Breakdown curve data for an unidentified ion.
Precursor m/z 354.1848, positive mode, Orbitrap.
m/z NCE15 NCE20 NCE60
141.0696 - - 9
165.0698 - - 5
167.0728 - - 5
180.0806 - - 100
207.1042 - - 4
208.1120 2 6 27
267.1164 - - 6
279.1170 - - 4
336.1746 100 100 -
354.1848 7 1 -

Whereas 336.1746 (C25H22N+) is the most intense fragment under gentle conditions, 180.0806 (C13H10N+) prevails under harsh ones.
Question: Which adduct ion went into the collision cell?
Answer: [M+H]+
Question: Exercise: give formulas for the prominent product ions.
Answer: 336.1746 C25H22N+, 208.1120 C15H14N+, 180.0806 C13H10N+
Question: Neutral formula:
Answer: C25H23NO
Question: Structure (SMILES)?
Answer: OC(c1ccc2ccccc2c1)(c1ccc2ccccc2c1)C1CCCN1
Question: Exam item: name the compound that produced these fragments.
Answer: (R)-DI-2-NAPHTHYLPROLINOL
